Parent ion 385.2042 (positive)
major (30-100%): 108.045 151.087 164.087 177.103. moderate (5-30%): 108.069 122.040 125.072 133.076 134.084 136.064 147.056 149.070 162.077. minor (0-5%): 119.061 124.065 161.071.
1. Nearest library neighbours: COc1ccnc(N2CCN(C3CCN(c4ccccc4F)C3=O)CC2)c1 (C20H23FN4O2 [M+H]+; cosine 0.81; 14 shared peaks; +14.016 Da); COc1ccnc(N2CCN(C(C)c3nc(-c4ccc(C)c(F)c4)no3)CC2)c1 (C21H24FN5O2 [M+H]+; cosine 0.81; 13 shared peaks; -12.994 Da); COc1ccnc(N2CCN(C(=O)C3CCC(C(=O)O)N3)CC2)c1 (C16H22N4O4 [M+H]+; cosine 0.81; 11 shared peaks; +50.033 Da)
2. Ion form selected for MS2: [M+H]+
3. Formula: C21H25FN4O2
4. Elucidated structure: COc1ccnc(N2CCN(C3CCCN(c4ccccc4F)C3=O)CC2)c1
5. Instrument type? Bruker timsTOF Pro 2
6. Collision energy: 60 eV
7. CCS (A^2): 189.2
